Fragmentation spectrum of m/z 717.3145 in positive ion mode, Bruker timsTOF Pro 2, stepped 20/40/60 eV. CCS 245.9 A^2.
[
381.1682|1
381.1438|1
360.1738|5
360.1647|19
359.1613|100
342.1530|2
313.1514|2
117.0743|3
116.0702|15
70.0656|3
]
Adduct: [2M+H]+
Formula: C19H22N2O5
Diagnostic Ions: 70.0656 = pyrrolinium (proline/pyrrolidine immonium)
Smiles: Cc1noc(C)c1COc1ccc(CC(=O)N2CCCC2C(=O)O)cc1
Name: 1-(2-{4-[(3,5-dimethyl-1,2-oxazol-4-yl)methoxy]phenyl}acetyl)pyrrolidine-2-carboxylic acid
